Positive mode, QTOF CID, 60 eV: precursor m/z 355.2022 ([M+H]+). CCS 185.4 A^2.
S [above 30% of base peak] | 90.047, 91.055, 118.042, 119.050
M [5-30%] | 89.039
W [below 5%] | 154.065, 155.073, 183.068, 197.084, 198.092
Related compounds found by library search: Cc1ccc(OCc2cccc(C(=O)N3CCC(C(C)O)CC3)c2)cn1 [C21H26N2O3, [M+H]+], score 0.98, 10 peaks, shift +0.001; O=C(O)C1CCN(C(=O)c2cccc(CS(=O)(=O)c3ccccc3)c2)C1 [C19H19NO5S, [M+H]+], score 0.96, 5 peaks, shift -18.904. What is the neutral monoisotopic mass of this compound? 354.1943. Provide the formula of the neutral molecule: C21H26N2O3. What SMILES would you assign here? c1(C(=O)N2CCC(COC)CC2)cccc(COc2ccc(C)nc2)c1. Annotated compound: 5-({3-[4-(methoxymethyl)piperidine-1-carbonyl]phenyl}methoxy)-2-methylpyridine.
